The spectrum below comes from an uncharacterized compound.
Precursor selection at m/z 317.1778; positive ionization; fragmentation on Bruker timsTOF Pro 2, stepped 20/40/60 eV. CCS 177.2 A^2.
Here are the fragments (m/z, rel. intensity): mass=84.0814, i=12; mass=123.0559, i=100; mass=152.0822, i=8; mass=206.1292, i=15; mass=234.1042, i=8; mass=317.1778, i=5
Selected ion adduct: [M+H]+. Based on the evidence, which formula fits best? C17H21FN4O. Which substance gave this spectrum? 1-(4,5-dimethyl-1H-pyrazole-3-carbonyl)-N-(4-fluorophenyl)piperidin-4-amine. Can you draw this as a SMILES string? Cc1[nH]nc(C(=O)N2CCC(Nc3ccc(F)cc3)CC2)c1C.
